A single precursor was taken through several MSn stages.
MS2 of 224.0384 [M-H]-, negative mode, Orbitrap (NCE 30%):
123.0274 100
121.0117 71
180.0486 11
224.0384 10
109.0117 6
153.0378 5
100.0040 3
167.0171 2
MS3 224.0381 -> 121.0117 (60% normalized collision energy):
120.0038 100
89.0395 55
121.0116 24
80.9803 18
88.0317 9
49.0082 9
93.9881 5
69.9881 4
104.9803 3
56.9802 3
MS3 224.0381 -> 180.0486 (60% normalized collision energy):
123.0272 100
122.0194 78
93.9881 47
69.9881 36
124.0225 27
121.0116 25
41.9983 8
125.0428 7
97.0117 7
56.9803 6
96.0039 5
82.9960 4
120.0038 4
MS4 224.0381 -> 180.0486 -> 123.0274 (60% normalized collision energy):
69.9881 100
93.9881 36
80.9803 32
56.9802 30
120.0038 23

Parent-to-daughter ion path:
C10H10NO3S- -(C3H5NO3)-> C7H5S-
C10H10NO3S- -(CO2)-> C9H10NOS- -(C2H3NO)-> C7H7S-
- Proposed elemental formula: C10H11NO3S
- Tentative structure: N(CC(=O)O)C(=O)c1cc2c(s1)CCC2
